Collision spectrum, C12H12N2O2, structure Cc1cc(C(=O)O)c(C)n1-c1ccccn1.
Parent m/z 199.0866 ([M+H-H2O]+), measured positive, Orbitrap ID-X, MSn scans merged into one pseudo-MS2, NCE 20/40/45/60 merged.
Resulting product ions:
mz,RelativeIntensity,ion
199.0864,1000,C12H11N2O+
171.0916,329,C11H11N2+
170.0838,216,C11H10N2+
169.0760,241,C11H9N2+
168.0682,48,C11H8N2+
156.0680,294,C10H8N2+
155.0602,202,C10H7N2+
144.0805,41,
130.0650,388,
128.0494,41,
103.0540,48,
96.0442,388,C5H6NO+
95.0490,54,
78.0336,134,C5H4N+
77.0384,50,C6H5+
51.0228,123,
